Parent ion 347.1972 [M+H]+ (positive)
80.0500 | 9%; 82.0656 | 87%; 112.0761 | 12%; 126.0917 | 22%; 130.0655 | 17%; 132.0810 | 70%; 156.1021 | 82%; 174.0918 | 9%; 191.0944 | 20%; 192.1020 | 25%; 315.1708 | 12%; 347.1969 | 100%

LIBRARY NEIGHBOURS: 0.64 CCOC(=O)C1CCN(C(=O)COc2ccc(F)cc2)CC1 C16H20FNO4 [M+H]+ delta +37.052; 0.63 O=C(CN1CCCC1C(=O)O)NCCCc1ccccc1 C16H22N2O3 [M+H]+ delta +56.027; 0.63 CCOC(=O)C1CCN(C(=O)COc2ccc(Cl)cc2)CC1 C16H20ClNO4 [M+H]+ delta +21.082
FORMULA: C19H26N2O4
PRECURSOR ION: C19H27N2O4+
FRAGMENTS: 315.1708 C18H23N2O3+, 192.1020 C11H14NO2+, 191.0944 C11H13NO2+, 156.1021 C8H14NO2+, 132.0810 C9H10N+, 130.0655 C9H8N+, 126.0917 C7H12NO+, 82.0656 C5H8N+
SMILES: N1(OC)CCC(CC(=O)N2CCC(CC(=O)O)c3ccccc32)CC1
INSTRUMENT: Bruker timsTOF Pro 2
COLLISION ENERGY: 20/40/60 eV combined
CCS: 178.4
